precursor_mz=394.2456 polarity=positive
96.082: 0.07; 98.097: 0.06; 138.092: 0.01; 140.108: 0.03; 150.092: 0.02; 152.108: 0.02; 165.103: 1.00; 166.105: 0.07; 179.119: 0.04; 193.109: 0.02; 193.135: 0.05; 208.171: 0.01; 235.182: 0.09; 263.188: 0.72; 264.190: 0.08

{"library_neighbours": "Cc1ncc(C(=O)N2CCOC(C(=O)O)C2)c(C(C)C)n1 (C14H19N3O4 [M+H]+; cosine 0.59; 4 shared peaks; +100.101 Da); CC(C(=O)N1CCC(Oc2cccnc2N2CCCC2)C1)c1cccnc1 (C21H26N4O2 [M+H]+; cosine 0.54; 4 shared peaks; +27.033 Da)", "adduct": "[M+H]+", "formula": "C19H31N5O4", "fragments": "263.188 C14H23N4O+; 193.135 C11H17N2O+; 165.103 C9H13N2O+; 98.097 C6H12N+; 96.082 C6H10N+", "rdbe": "7", "smiles": "CC(C)CCn1cc(C(=O)N2CCCCC2COC(=O)N2CCOCC2)nn1", "instrument": "Bruker timsTOF Pro 2", "collision_energy": "40 eV", "ccs": "201.4"}
